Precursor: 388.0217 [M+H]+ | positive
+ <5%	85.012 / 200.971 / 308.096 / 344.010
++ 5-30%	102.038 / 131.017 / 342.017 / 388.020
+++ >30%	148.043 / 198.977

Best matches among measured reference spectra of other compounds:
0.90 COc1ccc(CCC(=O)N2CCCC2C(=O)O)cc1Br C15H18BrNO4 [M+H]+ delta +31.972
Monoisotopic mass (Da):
387.0140
Empirical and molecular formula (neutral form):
C15H18BrNO4S
Label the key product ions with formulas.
342.017 C14H17BrNO2S+, 198.977 C8H8BrO+, 148.043 C5H10NO2S+, 131.017 C5H7O2S+, 102.038 C4H8NS+
Neutral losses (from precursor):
CH2O2 (formic acid (or H2O + CO)) to 342.017
Structure, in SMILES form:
COc1ccc(CCC(=O)NC2(C(=O)O)CCSC2)cc1Br
MS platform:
Bruker timsTOF Pro 2
CE:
20 eV
CCS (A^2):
171.0
